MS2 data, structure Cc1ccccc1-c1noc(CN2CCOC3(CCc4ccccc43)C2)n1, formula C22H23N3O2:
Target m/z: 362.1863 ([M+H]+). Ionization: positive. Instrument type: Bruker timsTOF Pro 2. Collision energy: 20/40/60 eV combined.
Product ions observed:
74.0608;2 C3H8NO+ / 117.0694;4 C9H9+ / 127.0546;6 C10H7+ / 128.0625;17 C10H8+ / 129.0704;54 C10H9+ / 131.0854;6 C10H11+ / 143.0786;3 / 156.0811;5 C11H10N+ / 157.0892;4 C11H11N+ / 158.0967;7 C11H12N+ / 188.1158;3 / 189.1154;5 C12H15NO+ / 202.1237;100 C13H16NO+ / 362.1872;7 C22H24N3O2+
